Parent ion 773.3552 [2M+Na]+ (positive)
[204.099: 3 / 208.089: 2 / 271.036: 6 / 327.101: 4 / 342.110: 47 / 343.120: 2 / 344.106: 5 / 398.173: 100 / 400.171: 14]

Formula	C19H26ClN5O
Precursor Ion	C38H52Cl2N10NaO2+
Fragments	327.101 C17H16ClN4O+
Smiles	CC(C)(C)n1cnc(C(=O)NCC(c2cccc(Cl)c2)N2CCCC2)n1
Instrument	Bruker timsTOF Pro 2
Collision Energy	60 eV
Ccs	283.6
